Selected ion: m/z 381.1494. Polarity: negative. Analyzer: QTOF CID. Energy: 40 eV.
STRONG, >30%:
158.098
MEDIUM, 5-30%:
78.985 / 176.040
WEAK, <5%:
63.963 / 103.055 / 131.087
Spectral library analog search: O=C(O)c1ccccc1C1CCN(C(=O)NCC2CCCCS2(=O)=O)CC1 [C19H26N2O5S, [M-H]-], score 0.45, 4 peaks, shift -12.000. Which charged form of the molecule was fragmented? [M+HCOO]-. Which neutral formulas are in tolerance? C17H24N2O3S (+1.3 ppm), C17H22ClFN4 (-1.5 ppm), C19H25ClO3 (+5.9 ppm), C13H26ClN4O2P (+8.9 ppm); 49 CHNOPSFCl formulas within 10 ppm. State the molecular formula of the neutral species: C17H24N2O3S. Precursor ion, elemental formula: C18H25N2O5S-. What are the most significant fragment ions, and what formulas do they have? 176.040 C6H10NO3S-, 158.098 C11H12N-, 78.985 CH3O2S-, 63.963 O2S-. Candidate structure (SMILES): CC(CCS(C)(=O)=O)NC(=O)N1CCC=C(c2ccccc2)C1.
